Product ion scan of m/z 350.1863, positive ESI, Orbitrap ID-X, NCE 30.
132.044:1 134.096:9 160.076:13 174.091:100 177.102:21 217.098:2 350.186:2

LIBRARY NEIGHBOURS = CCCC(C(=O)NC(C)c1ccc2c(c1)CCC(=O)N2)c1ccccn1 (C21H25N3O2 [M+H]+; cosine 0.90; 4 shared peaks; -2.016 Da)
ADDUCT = [M+H]+
CANDIDATE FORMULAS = C21H23N3O2 (0.0 ppm), C13H27N5O4S (+1.9 ppm), C16H24ClN7 (+2.4 ppm), C18H24FN3O3 (-3.3 ppm), C16H23F4N3O (+3.7 ppm); 20 CHNOPSFCl formulas within 5 ppm
FORMULA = C21H23N3O2
PRECURSOR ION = C21H24N3O2+
SMILES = Cc1ccc(N2CC(NC(=O)N3CCCc4ccccc43)CC2=O)cc1
